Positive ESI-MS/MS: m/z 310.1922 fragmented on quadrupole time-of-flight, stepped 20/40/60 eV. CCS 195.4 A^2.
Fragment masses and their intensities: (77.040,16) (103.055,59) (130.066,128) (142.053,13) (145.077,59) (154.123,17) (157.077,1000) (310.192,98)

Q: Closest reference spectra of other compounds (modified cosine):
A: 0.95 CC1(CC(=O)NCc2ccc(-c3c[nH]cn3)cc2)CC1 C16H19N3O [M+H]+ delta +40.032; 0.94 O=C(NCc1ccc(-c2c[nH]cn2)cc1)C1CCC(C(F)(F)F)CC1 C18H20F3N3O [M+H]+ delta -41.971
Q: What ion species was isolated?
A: [M+H]+
Q: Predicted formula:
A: C19H23N3O
Q: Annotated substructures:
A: amide, benzene ring, imidazole
Q: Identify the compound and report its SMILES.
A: C1CC12CCC(C(=O)NCc1ccc(-c3c[nH]cn3)cc1)CC2
Q: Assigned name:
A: N-{[4-(1H-imidazol-4-yl)phenyl]methyl}spiro[2.5]octane-6-carboxamide
